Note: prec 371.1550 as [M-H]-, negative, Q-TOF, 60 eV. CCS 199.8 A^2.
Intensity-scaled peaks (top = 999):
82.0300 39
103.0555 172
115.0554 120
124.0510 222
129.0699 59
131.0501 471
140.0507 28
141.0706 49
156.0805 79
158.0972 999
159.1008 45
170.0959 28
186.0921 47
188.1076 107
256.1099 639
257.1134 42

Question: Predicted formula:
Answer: C19H24N4O2S
Question: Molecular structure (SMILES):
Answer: CCCCc1nnc(NC(=O)N2CCOC3(CCc4ccccc43)C2)s1
